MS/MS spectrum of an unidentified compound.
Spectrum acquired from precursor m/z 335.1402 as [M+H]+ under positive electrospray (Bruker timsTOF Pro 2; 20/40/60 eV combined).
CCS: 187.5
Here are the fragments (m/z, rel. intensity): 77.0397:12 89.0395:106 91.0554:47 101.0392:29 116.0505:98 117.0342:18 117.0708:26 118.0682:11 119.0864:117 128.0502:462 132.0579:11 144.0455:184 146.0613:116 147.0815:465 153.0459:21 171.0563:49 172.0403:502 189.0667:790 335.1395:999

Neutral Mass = 334.1317
Precursor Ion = C20H19N2O3+
Fragments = 189.0667 C10H9N2O2+, 172.0403 C10H6NO2+, 147.0815 C10H11O+, 146.0613 C9H8NO+, 144.0455 C9H6NO+, 128.0502 C9H6N+, 119.0864 C9H11+, 89.0395 C7H5+
Diagnostic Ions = 91.0554 = benzyl/tropylium
Formula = C20H18N2O3
Rdbe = 13
Groups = amide, benzene ring, pyridine
Smiles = Cc1cccc2c1OCCC2NC(=O)c1c[nH]c(=O)c2ccccc12
